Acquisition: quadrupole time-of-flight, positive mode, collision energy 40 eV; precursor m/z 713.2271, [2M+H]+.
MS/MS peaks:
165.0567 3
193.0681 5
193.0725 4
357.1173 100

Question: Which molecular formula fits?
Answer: C15H15F3N4O3
Question: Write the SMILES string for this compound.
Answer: COc1cccc(C(C(=O)O)N2CCn3c(nnc3C(F)(F)F)C2)c1
